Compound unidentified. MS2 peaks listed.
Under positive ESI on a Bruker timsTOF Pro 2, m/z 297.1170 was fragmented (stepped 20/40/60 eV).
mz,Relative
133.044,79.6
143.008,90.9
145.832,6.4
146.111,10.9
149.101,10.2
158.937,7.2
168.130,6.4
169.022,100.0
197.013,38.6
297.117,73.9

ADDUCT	[M+H]+
FORMULA	C15H18ClFN2O
SMILES	NCC1CCCN1C(=O)C1CC1c1c(F)cccc1Cl
